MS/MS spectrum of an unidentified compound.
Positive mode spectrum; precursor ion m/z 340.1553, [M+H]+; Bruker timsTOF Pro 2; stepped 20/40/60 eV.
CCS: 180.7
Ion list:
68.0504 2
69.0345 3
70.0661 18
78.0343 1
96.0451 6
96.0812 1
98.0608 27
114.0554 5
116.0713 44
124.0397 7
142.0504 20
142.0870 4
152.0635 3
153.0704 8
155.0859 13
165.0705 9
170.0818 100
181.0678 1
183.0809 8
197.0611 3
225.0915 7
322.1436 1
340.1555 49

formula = C20H21NO4
name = 1-(3-{[1,1'-biphenyl]-2-yloxy}propanoyl)pyrrolidine-3-carboxylic acid
smiles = O=C(O)C1CCN(C(=O)CCOc2ccccc2-c2ccccc2)C1
